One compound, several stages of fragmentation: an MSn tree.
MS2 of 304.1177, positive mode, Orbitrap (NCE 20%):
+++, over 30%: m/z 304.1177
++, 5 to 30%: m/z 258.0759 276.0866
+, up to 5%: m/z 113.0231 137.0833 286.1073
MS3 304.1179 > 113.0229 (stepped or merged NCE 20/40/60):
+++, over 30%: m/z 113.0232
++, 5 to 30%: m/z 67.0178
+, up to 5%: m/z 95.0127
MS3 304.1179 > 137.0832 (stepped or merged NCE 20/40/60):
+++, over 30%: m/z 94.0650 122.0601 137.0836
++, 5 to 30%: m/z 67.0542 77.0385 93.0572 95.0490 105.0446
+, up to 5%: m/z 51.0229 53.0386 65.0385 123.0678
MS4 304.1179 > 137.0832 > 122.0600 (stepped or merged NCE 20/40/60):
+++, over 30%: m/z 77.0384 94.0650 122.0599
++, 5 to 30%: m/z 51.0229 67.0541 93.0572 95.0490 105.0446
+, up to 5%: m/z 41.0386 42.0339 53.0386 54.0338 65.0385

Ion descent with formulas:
C16H18NO5+ -(C11H13NO2)-> C5H5O3+
C16H18NO5+ -(C8H7O4)-> C8H11NO+ -(CH3)-> C7H8NO+
Adduct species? [M+H]+. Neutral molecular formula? C16H17NO5. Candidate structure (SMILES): CCOc1coc(C(=O)Nc2cc(C)ccc2OC)cc1=O.
